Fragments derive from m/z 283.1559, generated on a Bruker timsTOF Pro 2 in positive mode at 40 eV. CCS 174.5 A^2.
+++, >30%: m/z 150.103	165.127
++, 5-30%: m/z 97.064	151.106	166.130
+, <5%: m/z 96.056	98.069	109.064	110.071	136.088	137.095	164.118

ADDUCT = [M+H]+
FORMULA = C16H18N4O
SMILES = CC1(C)CCc2nnc(COc3ccc(C#N)cc3)n2C1
NAME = 4-({6,6-dimethyl-5H,6H,7H,8H-[1,2,4]triazolo[4,3-a]pyridin-3-yl}methoxy)benzonitrile
